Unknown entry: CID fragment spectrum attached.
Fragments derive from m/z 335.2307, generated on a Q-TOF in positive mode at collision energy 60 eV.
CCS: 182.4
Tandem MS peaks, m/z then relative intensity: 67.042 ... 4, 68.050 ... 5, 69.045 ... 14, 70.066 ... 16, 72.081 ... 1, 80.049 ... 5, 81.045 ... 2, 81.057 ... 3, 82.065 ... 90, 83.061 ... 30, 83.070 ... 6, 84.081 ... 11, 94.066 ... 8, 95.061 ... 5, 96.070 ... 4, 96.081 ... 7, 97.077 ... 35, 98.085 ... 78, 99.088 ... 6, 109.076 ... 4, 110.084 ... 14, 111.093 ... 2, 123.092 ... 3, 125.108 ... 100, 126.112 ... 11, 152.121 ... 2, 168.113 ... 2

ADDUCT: [M+H]+
FORMULA: C15H26N8O
RDBE: 7
GROUPS: tertiary amine, piperazine
SMILES: CCCCn1nnnc1CN1CCN(C(C)c2nc(C)no2)CC1
